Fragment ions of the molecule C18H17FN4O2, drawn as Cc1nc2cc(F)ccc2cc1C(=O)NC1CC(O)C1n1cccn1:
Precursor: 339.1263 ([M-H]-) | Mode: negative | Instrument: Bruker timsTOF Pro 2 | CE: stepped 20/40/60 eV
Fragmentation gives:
160.0571   57 "C10H7FN-";
203.0628   60 "C11H8FN2O-";
213.0473   25 "C12H6FN2O-";
214.0549   52 "C12H7FN2O-";
229.0784   43 "C13H10FN2O-";
253.0786   8 "C15H10FN2O-";
321.1161   100 "C18H14FN4O-";
339.1268   60 "C18H16FN4O2-"
Ion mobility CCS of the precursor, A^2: 179.4
